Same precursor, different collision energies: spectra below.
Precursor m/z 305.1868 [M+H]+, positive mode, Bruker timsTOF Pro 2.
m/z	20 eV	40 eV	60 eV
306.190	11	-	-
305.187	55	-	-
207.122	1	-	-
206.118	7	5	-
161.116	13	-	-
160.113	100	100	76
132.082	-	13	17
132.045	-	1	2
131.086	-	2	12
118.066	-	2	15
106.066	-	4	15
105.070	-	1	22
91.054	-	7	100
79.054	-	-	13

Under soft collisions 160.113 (C11H14N+) leads; under hard collisions 91.054 (C7H7+) leads.
- What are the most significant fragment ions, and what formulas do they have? 160.113 C11H14N+, 132.082 C9H10N+, 131.086 C10H11+, 118.066 C8H8N+, 106.066 C7H8N+, 91.054 C7H7+, 79.054 C6H7+
- What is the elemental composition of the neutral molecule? C17H24N2O3
- What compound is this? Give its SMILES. C(C(=O)NC(C)CC(=O)OC)(c1ccccc1)N1CCCC1
